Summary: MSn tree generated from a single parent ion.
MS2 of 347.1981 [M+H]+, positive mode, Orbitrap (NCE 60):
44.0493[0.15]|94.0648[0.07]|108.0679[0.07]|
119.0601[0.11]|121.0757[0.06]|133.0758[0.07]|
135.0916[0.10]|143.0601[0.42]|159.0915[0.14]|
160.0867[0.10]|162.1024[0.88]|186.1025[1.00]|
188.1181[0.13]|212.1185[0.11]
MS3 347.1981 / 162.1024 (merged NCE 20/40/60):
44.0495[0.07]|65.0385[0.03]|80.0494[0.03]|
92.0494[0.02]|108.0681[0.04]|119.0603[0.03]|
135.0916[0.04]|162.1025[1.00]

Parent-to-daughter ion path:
C20H23N6+, minus C11H11N3 gives C9H12N3+
formula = C20H22N6
name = 2-[4-(6-Cyclopropylpyridazin-3-yl)piperazin-1-yl]-3-methylquinoxaline
smiles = c1(N2CCN(c3ccc(C4CC4)nn3)CC2)nc2ccccc2nc1C
